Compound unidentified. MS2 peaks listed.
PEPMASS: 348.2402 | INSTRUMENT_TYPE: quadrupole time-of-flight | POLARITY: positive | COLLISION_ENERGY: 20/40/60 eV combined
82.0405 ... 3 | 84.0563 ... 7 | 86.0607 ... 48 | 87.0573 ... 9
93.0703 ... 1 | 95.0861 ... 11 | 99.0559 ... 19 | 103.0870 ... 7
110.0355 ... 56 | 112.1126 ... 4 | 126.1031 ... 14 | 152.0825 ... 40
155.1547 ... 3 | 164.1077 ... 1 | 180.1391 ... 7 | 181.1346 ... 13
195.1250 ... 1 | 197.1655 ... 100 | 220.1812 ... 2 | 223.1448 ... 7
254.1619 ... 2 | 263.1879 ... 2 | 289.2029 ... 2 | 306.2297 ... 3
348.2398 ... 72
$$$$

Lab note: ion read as [M+H]+, so M = 348.2402 - 1.0073 = 347.2329 Da.
Candidate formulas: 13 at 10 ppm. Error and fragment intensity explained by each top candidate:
C18H29N5O2 +2.3 ppm, 100%
C13H30ClN9 +4.8 ppm, 97%
C16H28F3N5 +9.3 ppm, 97%
Coverage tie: C18H29N5O2 and C13H30ClN9. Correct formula C18H29N5O2, mass error +2.3 ppm, RDBE 7.
Assign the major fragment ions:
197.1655 C11H21N2O+, loss of C7H9N3O
181.1346 C10H17N2O+, loss of C8H13N3O
152.0825 C7H10N3O+, loss of C11H20N2O
126.1031 C6H12N3+, loss of C12H18N2O2
110.0355 C4H4N3O+, loss of C14H26N2O
99.0559 C4H7N2O+, loss of C14H23N3O
86.0607 C4H8NO+, loss of C14H22N4O
Each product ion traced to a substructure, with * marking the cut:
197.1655 *N1CCN(C(C)=O)C2(CCCCC2)C1
152.0825 *C(=O)Nc1ccn(C(C)C)n1
126.1031 *Nc1ccn(C(C)C)n1
110.0355 *C(=O)Nc1ccn(*)n1
So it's CC(=O)N1CCN(C(=O)Nc2ccn(C(C)C)n2)CC12CCCCC2, which fits C18H29N5O2.
